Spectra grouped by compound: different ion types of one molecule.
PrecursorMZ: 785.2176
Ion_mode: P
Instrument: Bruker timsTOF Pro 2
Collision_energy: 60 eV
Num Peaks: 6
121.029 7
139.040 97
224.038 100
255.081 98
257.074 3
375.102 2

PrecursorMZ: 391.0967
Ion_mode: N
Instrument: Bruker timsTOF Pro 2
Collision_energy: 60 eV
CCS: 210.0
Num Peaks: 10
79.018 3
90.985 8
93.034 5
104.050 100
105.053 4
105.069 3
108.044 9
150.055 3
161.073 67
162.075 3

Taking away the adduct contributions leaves 392.1052 from 785.2176 as [2M+H]+; 392.1040 from 391.0967 as [M-H]-.
Assigned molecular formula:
C18H20N2O6S
Annotate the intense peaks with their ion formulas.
from the [M-H]- precursor, 161.073 C9H9N2O-; 108.044 C6H6NO-; 104.050 C7H6N-; 93.034 C6H5O-; 90.985 C2H3O2S-
2D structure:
c1(N2CCCS2(=O)=O)ccc(C(=O)N(C)Cc2cc(C(=O)O)c(C)o2)cc1
